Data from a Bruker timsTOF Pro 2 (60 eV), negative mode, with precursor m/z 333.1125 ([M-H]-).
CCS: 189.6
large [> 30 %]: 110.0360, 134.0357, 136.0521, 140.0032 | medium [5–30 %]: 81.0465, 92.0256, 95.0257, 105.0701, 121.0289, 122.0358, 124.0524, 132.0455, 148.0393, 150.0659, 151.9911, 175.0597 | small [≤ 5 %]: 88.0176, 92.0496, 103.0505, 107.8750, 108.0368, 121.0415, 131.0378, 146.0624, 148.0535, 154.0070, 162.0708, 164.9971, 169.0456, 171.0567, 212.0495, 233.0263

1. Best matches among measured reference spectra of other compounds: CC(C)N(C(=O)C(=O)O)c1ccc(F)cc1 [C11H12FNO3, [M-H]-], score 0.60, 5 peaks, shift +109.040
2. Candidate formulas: C9H18F4N6OS (-0.3 ppm), C16H19ClN4O2 (+0.4 ppm), C16H18F4O3 (+1.7 ppm), C22H14N4 (-6.2 ppm), C9H13F3N10O (-8.4 ppm); 77 CHNOPSFCl formulas within 10 ppm
3. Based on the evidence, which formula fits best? C16H19ClN4O2
4. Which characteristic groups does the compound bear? phenol; methoxy; tertiary amine; benzene ring; piperazine; pyrimidine; aryl chloride
5. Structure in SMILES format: c1(CN2CCN(c3nccc(OC)n3)CC2)cc(O)cc(Cl)c1
